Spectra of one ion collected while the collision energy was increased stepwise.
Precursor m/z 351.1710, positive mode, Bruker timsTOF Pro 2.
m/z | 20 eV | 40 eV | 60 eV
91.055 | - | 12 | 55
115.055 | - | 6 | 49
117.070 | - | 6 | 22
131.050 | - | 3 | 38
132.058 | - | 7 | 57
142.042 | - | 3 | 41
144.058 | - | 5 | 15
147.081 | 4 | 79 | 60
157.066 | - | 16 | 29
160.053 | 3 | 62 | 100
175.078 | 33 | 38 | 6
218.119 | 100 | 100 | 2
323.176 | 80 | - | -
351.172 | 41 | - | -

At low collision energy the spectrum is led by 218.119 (C13H16NO2+); at high energy, 160.053 (C10H8O2+) takes over.
Q: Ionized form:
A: [M+H]+
Q: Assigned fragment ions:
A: 323.176 C20H23N2O2+; 218.119 C13H16NO2+; 175.078 C11H11O2+; 160.053 C10H8O2+; 157.066 C11H9O+; 147.081 C10H11O+; 144.058 C10H8O+; 142.042 C10H6O+
Q: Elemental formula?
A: C21H22N2O3
Q: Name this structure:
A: rac-4-[(1R,2R)-2-(4-methoxyphenyl)cyclopropanecarbonyl]-3-phenylpiperazin-2-one
Q: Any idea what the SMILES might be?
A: COc1ccc(C2CC2C(=O)N2CCNC(=O)C2c2ccccc2)cc1
